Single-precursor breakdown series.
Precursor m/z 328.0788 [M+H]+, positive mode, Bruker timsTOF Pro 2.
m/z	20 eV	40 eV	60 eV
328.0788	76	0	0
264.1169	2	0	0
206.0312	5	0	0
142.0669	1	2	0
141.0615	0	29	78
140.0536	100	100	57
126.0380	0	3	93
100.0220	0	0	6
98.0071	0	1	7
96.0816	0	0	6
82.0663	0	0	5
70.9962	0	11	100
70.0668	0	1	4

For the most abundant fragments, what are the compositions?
141.0615 C7H11NS+; 140.0536 C7H10NS+; 126.0380 C6H8NS+
Assigned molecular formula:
C13H17N3O3S2
Report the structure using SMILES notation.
CC(C)c1nc(CS(=O)(=O)Cc2noc(C3CC3)n2)cs1
What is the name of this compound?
5-cyclopropyl-3-({[2-(propan-2-yl)-1,3-thiazol-4-yl]methanesulfonyl}methyl)-1,2,4-oxadiazole
